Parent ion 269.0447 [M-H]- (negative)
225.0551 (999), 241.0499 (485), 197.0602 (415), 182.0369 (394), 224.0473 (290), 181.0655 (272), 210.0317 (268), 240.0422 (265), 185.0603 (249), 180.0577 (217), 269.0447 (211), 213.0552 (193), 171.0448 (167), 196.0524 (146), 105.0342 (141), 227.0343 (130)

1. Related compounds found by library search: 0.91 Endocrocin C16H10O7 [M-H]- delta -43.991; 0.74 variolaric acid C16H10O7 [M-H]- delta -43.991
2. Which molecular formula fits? C15H10O5
3. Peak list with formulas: 241.0499 C14H9O4-; 240.0422 C14H8O4-; 225.0551 C14H9O3-; 224.0473 C14H8O3-; 210.0317 C13H6O3-; 197.0602 C13H9O2-; 182.0369 C12H6O2-; 181.0655 C13H9O-
4. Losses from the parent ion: CO (carbon monoxide) to 241.0499
5. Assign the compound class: Anthraquinones
6. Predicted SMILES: Cc1cc(O)c2c(c1)C(=O)c1cc(O)cc(O)c1C2=O
7. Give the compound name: emodin
8. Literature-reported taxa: Senna alata, Cassia javanica, Senna sophera and others
9. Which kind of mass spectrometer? Orbitrap ID-X
10. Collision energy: 60% (normalized)
